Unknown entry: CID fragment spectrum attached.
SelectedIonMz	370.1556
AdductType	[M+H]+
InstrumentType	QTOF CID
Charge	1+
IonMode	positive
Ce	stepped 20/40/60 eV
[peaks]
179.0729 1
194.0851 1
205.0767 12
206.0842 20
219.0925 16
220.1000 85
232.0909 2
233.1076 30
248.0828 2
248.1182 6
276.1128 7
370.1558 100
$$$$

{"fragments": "276.1128 C17H14N3O+, 248.1182 C16H14N3+, 206.0842 C14H10N2+, 205.0767 C14H9N2+", "formula": "C23H19N3O2", "smiles": "O=C(NCCOc1ccccc1)c1cc(-c2ccncc2)nc2ccccc12"}
